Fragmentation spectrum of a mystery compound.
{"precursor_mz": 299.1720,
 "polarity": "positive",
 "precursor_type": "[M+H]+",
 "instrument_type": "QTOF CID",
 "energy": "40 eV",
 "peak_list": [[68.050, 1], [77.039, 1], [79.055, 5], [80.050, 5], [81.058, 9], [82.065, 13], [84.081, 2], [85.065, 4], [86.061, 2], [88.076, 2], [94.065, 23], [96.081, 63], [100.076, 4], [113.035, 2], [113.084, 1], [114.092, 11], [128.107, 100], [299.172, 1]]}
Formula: C13H22N4O4. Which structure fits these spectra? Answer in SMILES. C(C1CC(OC)CN1C)N(C)C(=O)Cn1nc(C)oc1=O.
